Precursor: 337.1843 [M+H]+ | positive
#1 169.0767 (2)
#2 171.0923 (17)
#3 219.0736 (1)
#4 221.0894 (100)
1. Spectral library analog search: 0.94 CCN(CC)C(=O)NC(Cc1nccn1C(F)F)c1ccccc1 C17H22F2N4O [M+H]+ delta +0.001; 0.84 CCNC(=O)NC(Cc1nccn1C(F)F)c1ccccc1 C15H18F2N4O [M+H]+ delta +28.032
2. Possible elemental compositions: C17H22F2N4O (+2.5 ppm), C11H25ClN8O2 (-5.6 ppm), C20H21FN4 (+5.9 ppm), C14H26F2N4OS (-7.5 ppm), C16H30ClFN2S (-9.5 ppm); 30 CHNOPSFCl formulas within 10 ppm
3. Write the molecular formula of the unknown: C17H22F2N4O
4. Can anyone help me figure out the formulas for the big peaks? 221.0894 C12H11F2N2+
5. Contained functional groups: urea; benzene ring; imidazole
6. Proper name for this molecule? 1-{2-[1-(difluoromethyl)-1H-imidazol-2-yl]-1-phenylethyl}-3-methyl-3-(propan-2-yl)urea
7. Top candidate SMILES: c1ccccc1C(Cc1nccn1C(F)F)NC(=O)N(C)C(C)C
8. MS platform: Bruker timsTOF Pro 2
9. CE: 40 eV
10. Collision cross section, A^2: 180.3
